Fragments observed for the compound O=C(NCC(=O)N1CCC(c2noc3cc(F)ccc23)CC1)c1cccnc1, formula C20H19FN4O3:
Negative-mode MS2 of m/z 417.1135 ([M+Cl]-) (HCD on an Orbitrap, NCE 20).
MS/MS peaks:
m/z	44.998	303.029	381.136
Int.	189	999	835
ann	-	-	C20H18FN4O3-
